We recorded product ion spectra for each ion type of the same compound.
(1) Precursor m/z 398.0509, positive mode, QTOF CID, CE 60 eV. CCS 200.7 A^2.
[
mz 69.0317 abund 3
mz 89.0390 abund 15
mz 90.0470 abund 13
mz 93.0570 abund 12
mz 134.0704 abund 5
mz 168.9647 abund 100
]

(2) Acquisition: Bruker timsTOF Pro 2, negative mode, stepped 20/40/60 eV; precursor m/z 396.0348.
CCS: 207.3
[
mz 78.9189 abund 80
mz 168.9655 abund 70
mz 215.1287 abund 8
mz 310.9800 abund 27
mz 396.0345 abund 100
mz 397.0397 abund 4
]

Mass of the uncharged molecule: 397.0436 from 398.0509 as [M+H]+, 397.0421 from 396.0348 as [M-H]-.
Predicted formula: C19H16BrN3O2
For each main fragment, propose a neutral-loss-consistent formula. from the [M+H]+ precursor, 168.9647 C7H6Br+, 134.0704 C7H8N3+, 93.0570 C6H7N+, 90.0470 C7H6+, 89.0390 C7H5+
Write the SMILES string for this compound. c1(NC(=O)Cc2ccc(Br)cc2)cccc(-c2noc(C3CC3)n2)c1
